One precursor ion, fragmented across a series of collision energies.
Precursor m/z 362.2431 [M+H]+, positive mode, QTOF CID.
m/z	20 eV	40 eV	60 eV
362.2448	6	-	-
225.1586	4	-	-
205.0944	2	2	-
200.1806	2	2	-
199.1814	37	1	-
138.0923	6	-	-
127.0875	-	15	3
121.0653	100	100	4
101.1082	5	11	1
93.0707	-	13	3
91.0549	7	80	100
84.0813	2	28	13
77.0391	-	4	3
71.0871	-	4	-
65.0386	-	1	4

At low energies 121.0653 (C8H9O+) dominates the spectrum; 91.0549 (C7H7+) does so at high energies.
Fragments: 199.1814 C11H23N2O+; 127.0875 C6H11N2O+; 121.0653 C8H9O+; 101.1082 C5H13N2+; 93.0707 C7H9+; 91.0549 C7H7+; 84.0813 C5H10N+
Formula: C20H31N3O3
Smiles: CCC(CC)C(=O)N1CCC(NC(=O)NCc2ccccc2OC)CC1
Name: 3-[1-(2-ethylbutanoyl)piperidin-4-yl]-1-[(2-methoxyphenyl)methyl]urea
